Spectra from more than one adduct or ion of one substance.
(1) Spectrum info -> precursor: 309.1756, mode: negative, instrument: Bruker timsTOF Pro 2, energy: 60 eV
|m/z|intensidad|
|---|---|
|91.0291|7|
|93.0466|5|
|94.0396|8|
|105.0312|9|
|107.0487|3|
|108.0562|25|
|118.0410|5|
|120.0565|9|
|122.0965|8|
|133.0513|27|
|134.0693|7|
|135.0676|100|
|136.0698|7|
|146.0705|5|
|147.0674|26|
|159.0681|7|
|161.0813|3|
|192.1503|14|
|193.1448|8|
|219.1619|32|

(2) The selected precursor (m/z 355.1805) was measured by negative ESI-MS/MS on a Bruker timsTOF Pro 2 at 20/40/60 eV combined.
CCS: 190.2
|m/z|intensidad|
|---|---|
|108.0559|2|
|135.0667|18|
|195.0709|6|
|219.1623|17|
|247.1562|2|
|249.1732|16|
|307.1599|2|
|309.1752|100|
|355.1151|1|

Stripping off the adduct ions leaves 310.1829 from 309.1756 as [M-H]-, 310.1823 from 355.1805 as [M+HCOO]-.
- Formula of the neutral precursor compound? C15H26N4OS
- Interpreted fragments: from the [M+HCOO]- precursor, 309.1752 C15H25N4OS-; 249.1732 C13H21N4O-; 219.1623 C12H19N4-; 195.0709 C8H11N4S-; 135.0667 C6H7N4-
- Name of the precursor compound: 4,4-dimethyl-2-{[6-(thiomorpholin-4-yl)pyrimidin-4-yl]amino}pentan-1-ol
- SMILES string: C1CSCCN1c1cc(NC(CO)CC(C)(C)C)ncn1
